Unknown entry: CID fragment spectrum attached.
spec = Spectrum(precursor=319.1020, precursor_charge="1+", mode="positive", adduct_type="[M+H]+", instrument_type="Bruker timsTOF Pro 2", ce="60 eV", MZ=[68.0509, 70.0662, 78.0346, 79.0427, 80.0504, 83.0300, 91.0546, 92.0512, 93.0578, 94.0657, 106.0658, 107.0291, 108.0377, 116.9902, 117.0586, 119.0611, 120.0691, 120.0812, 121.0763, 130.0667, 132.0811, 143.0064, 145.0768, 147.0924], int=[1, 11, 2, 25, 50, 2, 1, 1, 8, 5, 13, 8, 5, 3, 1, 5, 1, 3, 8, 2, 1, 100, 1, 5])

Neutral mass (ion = [M+H]+): 319.1020 - 1.0073 = 318.0947 Da.
Filtering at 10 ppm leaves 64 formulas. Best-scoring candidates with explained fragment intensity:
C14H17ClF2N2O2 +0.2 ppm, 100%
C13H17F2N2O3P +0.7 ppm, 100%
C12H13F3N4O3 +2.4 ppm, 100%
C17H16ClFN2O +3.8 ppm, 100%
C16H16FN2O2P +4.3 ppm, 100%
Fragments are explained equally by C17H16ClFN2O and C12H13F3N4O3; identified formula C17H16ClFN2O (+3.8 ppm, RDBE 10).
Assign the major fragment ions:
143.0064 C7H5ClF+, loss of C10H12N2O
121.0763 C7H9N2+, loss of C10H8ClFO
108.0377 C7H5F+, loss of C10H12ClN2O
107.0291 C7H4F+, loss of C10H13ClN2O
93.0578 C6H7N+, loss of C11H10ClFNO
70.0662 C4H8N+, loss of C13H9ClFNO; pyrrolinium (proline/pyrrolidine immonium)
Which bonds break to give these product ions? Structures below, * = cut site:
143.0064 *Cc1c(F)cccc1Cl
108.0377 *Cc1c(*)cccc1F
107.0291 *Cc1c(*)cccc1F
93.0578 *C(*)c1ccncc1
The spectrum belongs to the C17H16ClFN2O compound O=C(Cc1c(F)cccc1Cl)N1CCCC1c1ccncc1.
